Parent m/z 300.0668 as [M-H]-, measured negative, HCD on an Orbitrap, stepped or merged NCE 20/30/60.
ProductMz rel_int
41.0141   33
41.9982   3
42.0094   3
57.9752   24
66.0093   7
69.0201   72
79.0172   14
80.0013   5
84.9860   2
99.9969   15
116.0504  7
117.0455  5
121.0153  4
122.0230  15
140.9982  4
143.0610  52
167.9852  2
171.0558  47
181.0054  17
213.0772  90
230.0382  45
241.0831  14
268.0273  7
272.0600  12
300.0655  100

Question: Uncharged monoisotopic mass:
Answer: 301.0746
Question: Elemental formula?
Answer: C12H11N7OS
Question: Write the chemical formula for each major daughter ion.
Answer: 230.0382 C11H8N3OS-, 116.0504 C8H6N-, 99.9969 C2H2N3S-, 79.0172 C3HN3-, 69.0201 CHN4-
Question: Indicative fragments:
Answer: 41.9982 = cyanate
Question: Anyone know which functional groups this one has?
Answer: amide; benzene ring
Question: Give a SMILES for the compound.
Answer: O=C(Nc1nncs1)C(Cc1ccccc1)n1cnnn1
